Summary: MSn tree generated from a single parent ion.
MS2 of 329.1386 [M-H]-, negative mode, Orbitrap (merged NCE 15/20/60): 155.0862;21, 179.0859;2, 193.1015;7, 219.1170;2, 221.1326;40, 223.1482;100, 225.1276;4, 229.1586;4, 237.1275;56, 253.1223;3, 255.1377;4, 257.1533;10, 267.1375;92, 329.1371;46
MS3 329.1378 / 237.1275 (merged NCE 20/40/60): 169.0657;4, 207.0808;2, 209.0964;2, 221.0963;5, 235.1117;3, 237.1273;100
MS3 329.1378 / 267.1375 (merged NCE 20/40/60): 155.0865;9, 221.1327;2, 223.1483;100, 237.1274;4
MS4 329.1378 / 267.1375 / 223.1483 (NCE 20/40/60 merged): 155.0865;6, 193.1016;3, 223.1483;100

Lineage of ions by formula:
C19H21O5-, minus C2H4O4 gives C17H17O-
C19H21O5-, minus CH2O3 gives C18H19O2-, minus CO2 gives C17H19-
Candidate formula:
C19H22O5
Assigned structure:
C=C1CC23CC1CCC2C1=CC2OC(=O)C(C)(C2O)C1C3C(=O)O
Proper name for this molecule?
13-Deoxy-Isogibberellic acid
